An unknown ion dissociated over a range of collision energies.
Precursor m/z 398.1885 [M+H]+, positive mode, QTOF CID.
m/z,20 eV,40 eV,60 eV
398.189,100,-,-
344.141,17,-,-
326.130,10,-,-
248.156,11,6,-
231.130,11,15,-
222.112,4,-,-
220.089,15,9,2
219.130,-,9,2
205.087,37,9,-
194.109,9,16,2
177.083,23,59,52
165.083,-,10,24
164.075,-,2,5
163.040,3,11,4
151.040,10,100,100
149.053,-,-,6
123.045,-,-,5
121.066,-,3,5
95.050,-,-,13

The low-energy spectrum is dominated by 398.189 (C22H25FN3O3+), the high-energy spectrum by 151.040 (C8H7O3+).
fragments: 344.141 C18H19FN3O3+, 220.089 C11H11FN3O+, 205.087 C12H13O3+, 194.109 C10H13FN3+, 177.083 C10H10FN2+, 165.083 C9H10FN2+, 163.040 C9H7O3+, 151.040 C8H7O3+
formula: C22H24FN3O3
name: 2-(cyclopropylmethoxy)-N-[2-(4-fluoro-1-methyl-1H-1,3-benzodiazol-2-yl)ethyl]-4-methoxybenzamide
smiles: c1c(OC)ccc(C(=O)NCCc2nc3c(F)cccc3n2C)c1OCC1CC1
